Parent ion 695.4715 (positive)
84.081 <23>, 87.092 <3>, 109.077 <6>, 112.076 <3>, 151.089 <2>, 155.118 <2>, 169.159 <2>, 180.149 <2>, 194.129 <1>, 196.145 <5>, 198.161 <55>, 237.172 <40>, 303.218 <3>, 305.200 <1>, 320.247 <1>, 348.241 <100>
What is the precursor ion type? [2M+H]+
Monoisotopic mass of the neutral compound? 347.2321
Best-fit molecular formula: C18H29N5O2
Peak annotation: 348.241 C18H30N5O2+, 237.172 C12H21N4O+, 198.161 C10H20N3O+
Which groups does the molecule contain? amide, lactam, tertiary amine, piperazine, pyrazole
Putative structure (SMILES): Cc1n[nH]c(C)c1CCC(=O)N1CCN(C2CCCCNC2=O)CC1
Instrument: Bruker timsTOF Pro 2
CE: 60 eV
CCS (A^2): 256.5
